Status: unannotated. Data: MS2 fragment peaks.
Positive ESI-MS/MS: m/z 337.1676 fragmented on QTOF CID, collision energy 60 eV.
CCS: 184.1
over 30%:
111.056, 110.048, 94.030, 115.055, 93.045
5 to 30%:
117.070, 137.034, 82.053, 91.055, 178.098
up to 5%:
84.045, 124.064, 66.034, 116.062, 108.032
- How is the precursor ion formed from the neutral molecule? [M+NH4]+
- What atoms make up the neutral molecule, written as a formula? C16H21N3O2S
- Structural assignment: CCc1cnc(CN(C)C(=O)NCCc2cccc(O)c2)s1
